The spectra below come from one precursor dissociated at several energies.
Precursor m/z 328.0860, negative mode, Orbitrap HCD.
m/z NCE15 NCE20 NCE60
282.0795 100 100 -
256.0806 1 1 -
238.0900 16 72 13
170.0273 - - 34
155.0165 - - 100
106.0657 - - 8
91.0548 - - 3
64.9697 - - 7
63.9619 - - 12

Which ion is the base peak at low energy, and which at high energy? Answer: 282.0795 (C13H16NO4S-) and 155.0165 (C7H7O2S-), respectively.
{"adduct": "[M+HCOO]-", "formula": "C13H17NO4S", "smiles": "Cc1ccc(S(=O)(=O)N2CCCC(C(=O)O)C2)cc1"}
